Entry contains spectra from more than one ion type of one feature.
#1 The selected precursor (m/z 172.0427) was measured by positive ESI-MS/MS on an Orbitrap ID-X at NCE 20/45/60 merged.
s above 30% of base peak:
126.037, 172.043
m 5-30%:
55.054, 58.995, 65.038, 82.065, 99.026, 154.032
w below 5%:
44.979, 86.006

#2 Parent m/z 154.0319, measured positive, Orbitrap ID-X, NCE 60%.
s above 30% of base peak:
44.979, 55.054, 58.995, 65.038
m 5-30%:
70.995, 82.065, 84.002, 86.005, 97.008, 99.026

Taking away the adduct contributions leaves 171.0354 from 172.0427 as [M+H]+; 171.0352 from 154.0319 as [M+H-H2O]+.
Q: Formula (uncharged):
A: C7H9NO2S
Q: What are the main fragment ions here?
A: from the [M+H]+ precursor, 154.032 C7H8NOS+; 126.037 C6H8NS+; 86.006 C3H4NS+
Q: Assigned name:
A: 5-Isopropylthiazole-4-carboxylic acid
Q: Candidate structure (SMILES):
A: CC(C)c1scnc1C(=O)O
